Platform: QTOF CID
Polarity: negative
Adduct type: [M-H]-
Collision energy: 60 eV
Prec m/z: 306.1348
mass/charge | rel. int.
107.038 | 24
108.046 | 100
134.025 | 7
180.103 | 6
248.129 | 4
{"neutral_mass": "307.1420", "precursor_ion": "C16H20NO5-", "formula": "C16H21NO5", "smiles": "CC(C(=O)Nc1cccc(OCC(=O)O)c1)C1CCOCC1", "name": "2-{3-[2-(oxan-4-yl)propanamido]phenoxy}acetic acid"}
